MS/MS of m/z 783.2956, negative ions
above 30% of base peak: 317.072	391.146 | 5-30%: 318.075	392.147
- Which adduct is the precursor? [2M-H]-
- Which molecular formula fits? C18H24N4O4S
- Output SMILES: CC(C)(C)OC(=O)NCc1ccc2c(c1)CCC2NS(=O)(=O)c1cn[nH]c1
- Instrument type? Bruker timsTOF Pro 2
- Which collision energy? 40 eV
- CCS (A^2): 266.9
